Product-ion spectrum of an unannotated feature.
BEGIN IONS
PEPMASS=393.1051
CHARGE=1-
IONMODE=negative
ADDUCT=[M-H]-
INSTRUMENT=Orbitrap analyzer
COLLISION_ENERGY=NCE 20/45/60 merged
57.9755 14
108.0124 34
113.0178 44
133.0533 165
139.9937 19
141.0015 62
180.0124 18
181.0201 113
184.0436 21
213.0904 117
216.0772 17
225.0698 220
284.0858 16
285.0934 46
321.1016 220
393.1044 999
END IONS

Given [M-H]-, one obtains M = 393.1051 + 1.0073 = 394.1124 Da.
Filtering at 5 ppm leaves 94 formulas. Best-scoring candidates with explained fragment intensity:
C11H23N8O2PS2 +0.2 ppm, 100%
C10H19FN10O2S2 +1.5 ppm, 100%
C17H22N4O3S2 -2.4 ppm, 100%
Tie-break: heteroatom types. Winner C17H22N4O3S2 (-2.4 ppm, RDBE 9); runner-up C11H23N8O2PS2 needs more element kinds.
Fragment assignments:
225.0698 C10H13N2O2S-, loss of C7H8N2OS
113.0178 C4H5N2S-, loss of C13H16N2O3S
108.0124 C2H6NO2S-, loss of C15H15N3OS
Formula C17H22N4O3S2 - structure Cc1cnc(NC(=O)c2cc(S(=O)(=O)N(C)C)ccc2N2CCCC2)s1.
Compound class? Pyrrolidines / Phenylpyrrolidines
